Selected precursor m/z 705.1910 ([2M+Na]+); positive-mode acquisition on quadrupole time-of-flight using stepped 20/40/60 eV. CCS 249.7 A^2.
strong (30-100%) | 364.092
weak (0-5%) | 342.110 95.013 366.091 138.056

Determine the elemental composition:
C17H15N3O5
Peak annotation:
364.092 C17H15N3NaO5+
Can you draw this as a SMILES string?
COC(=O)c1ccc(-c2noc(C(C)NC(=O)c3ccoc3)n2)cc1
